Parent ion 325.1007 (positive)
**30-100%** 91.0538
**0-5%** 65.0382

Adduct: [M+H]+
Formula: C18H16N2O2S
Fragments: 91.0538 C7H7+
Diagnostic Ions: 91.0538 = benzyl/tropylium
Rdbe: 12
Smiles: O=C1OCCC1Sc1nc2ccccc2n1Cc1ccccc1
Instrument: Orbitrap ID-X
Collision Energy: NCE 60%
